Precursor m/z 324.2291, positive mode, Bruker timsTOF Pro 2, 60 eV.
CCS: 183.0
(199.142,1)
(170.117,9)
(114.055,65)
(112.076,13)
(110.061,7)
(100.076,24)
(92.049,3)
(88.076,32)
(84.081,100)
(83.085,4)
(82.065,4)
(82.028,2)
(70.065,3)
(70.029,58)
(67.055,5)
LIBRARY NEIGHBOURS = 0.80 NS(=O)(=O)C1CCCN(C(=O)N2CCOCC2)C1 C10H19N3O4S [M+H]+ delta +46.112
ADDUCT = [M+H]+
CANDIDATE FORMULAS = C10H29N9OS (+0.8 ppm), C17H29N3O3 (+2.9 ppm), C10H26FN9O2 (+7.7 ppm), C17H32ClF2N (+8.3 ppm); 15 CHNOPSFCl formulas within 10 ppm
FORMULA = C17H29N3O3
FRAGMENTS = 114.055 C5H8NO2+, 100.076 C5H10NO+, 88.076 C4H10NO+, 84.081 C5H10N+, 70.029 C3H4NO+
RDBE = 5
GROUPS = amide; urea; piperidine; morpholine
SMILES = O=C(NCC1CCCC1)N1CCCC(C(=O)N2CCOCC2)C1
